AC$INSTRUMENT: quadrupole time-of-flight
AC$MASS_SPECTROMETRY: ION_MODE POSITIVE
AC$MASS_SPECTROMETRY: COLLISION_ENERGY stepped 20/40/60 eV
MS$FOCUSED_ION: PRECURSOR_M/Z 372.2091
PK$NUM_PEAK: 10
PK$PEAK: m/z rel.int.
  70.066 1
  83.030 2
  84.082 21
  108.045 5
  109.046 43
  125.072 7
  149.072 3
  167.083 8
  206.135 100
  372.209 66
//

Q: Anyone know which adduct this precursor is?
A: [M+H]+
Q: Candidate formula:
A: C21H26FN3O2
Q: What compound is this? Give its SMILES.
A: CC(=O)NCc1cc(OC2CCN(CCCc3cccc(F)c3)C2)ccn1
